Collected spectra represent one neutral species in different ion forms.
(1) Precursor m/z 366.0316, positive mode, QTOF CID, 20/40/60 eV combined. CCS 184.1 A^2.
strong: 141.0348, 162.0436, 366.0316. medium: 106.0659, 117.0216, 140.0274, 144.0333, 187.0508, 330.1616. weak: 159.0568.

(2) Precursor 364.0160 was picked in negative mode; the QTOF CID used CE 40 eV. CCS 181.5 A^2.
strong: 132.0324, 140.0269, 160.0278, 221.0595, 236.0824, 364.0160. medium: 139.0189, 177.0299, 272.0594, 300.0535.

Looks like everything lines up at 365.0243 from 366.0316 as [M+H]+, 365.0233 from 364.0160 as [M-H]- neutral.
{"formula": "C15H12ClN3O4S", "fragments": "from the [M+H]+ precursor, 106.0659 C7H8N+", "smiles": "Cc1ccc(NS(=O)(=O)c2ccc3[nH]c(=O)c(=O)[nH]c3c2)cc1Cl", "name": "N-(3-chloro-4-methylphenyl)-2,3-dioxo-1,2,3,4-tetrahydroquinoxaline-6-sulfonamide"}
